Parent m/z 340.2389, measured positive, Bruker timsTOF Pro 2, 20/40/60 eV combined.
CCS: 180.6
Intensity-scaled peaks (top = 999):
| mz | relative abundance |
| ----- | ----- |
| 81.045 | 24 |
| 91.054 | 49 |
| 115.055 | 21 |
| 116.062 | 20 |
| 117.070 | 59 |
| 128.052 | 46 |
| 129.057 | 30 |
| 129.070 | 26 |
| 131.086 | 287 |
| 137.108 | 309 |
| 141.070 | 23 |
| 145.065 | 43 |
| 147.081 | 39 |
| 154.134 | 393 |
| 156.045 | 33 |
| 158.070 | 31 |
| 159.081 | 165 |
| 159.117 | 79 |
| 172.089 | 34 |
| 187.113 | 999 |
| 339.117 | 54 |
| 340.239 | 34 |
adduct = [M+H]+
formula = C21H29N3O
smiles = c1c2c(cc3c1OCCCC3NCc1nccn1CC(C)C)CCC2
